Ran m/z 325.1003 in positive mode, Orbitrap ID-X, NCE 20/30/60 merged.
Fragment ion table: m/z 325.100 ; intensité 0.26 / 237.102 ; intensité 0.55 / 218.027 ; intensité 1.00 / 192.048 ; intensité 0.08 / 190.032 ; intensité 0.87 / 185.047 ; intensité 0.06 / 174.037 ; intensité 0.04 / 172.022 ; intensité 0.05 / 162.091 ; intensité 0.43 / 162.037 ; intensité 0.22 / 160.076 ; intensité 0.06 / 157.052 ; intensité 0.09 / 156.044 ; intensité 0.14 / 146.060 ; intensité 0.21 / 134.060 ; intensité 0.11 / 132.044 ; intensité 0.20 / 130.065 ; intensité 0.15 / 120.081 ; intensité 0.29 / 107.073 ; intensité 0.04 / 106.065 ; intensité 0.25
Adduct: [M+H]+
Formula: C18H16N2O2S
Smiles: Cc1ccc(N2C(=O)CCSC23C(=O)Nc2ccccc23)cc1
